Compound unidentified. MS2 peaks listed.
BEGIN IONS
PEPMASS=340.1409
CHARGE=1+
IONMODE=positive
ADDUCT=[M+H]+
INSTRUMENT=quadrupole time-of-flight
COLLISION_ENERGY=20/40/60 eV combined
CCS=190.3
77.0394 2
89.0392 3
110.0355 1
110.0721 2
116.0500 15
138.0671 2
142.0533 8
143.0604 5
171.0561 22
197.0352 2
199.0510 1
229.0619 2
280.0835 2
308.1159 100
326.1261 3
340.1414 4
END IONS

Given [M+H]+, one obtains M = 340.1409 - 1.0073 = 339.1336 Da.
Candidate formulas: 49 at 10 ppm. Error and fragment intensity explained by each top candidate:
C9H19ClFN9O2 +0.6 ppm, 84%
C17H17N5O3 +1.4 ppm, 100%
C14H18FN5O4 -1.9 ppm, 96%
C17H25NO2S2 +2.8 ppm, 73%
C12H18ClN9O +4.0 ppm, 99%
Candidate C17H17N5O3 preferred (+1.4 ppm, RDBE 12); candidates such as C12H18ClN9O achieve the same coverage only with more heteroatom kinds.
The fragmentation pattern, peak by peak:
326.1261 C16H16N5O3+, loss of CH2
308.1159 C16H14N5O2+, loss of methanol (CH4O)
171.0561 C10H7N2O+, loss of C7H11N3O2
143.0604 C9H7N2+, loss of C8H11N3O3
142.0533 C9H6N2+, loss of C8H12N3O3
Substructure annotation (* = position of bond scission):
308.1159 *C(=O)c1cc(C(=O)Nc2cnn(CC)c2)n(-c2ccccc2)n1
143.0604 *c1cc(*)n(-c2ccccc2)n1
142.0533 *c1cc(*)n(-c2ccccc2)n1
This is methyl 5-[(1-ethyl-1H-pyrazol-4-yl)carbamoyl]-1-phenyl-1H-pyrazole-3-carboxylate (C17H17N5O3): O=C(Nc1cnn(CC)c1)c1cc(C(=O)OC)nn1-c1ccccc1
